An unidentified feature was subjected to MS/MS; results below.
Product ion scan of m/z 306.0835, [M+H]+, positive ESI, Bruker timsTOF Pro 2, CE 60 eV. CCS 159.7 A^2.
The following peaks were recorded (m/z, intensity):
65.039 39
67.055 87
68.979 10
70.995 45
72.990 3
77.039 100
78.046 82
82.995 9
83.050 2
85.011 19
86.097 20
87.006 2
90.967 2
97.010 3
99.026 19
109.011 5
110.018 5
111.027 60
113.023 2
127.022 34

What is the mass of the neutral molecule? 305.0756. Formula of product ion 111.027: C6H7S+. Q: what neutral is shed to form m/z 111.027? C6H13NO4S. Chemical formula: C12H19NO4S2. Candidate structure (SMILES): Cc1cc(S(=O)(=O)N(CC(=O)O)CC(C)C)c(C)s1.
